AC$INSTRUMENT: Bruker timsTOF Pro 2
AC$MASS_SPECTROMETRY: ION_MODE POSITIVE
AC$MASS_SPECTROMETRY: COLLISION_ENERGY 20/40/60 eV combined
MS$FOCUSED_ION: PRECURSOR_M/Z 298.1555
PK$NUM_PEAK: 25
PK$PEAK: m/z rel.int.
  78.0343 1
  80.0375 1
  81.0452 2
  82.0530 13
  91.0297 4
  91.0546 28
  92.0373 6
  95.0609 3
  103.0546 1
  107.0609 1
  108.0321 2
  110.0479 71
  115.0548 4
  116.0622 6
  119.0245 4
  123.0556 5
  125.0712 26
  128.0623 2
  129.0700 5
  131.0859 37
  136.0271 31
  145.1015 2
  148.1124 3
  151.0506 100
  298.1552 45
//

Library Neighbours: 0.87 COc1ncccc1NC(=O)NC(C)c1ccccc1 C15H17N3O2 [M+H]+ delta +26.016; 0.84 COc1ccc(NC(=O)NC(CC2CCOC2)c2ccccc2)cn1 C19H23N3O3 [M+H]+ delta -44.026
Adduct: [M+H]+
Neutral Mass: 297.1477
Formula: C17H19N3O2
Fragments: 151.0506 C7H7N2O2+; 136.0271 C6H4N2O2+; 131.0859 C10H11+; 125.0712 C6H9N2O+; 116.0622 C9H8+; 110.0479 C5H6N2O+; 91.0546 C7H7+; 82.0530 C4H6N2+
Name: 1-[cyclopropyl(phenyl)methyl]-3-(2-methoxypyridin-3-yl)urea
Smiles: COc1ncccc1NC(=O)NC(c1ccccc1)C1CC1
